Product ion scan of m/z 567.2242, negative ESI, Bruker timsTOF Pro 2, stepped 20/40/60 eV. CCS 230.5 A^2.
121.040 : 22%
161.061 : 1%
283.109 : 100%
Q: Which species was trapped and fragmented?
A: [2M-H]-
Q: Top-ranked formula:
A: C16H16N2O3
Q: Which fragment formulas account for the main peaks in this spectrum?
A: 283.109 C16H15N2O3-, 121.040 C6H5N2O-
Q: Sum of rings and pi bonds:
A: 10
Q: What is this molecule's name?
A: 2-methyl-3-phenyl-3-[(pyridin-4-yl)formamido]propanoic acid
Q: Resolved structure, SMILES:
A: c1ccc(C(NC(=O)c2ccncc2)C(C)C(=O)O)cc1
